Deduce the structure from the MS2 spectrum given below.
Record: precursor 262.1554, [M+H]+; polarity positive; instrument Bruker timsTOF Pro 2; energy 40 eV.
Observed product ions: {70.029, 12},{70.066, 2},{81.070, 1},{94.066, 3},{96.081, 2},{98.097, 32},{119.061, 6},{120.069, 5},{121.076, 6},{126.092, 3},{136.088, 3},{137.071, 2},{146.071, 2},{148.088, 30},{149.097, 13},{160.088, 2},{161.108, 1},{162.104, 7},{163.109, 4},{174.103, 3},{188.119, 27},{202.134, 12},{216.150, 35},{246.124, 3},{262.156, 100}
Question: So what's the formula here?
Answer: C14H19N3O2
Question: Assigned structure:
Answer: N1(c2ccnc(C3CC3)n2)CCCC(C)(C(=O)O)C1
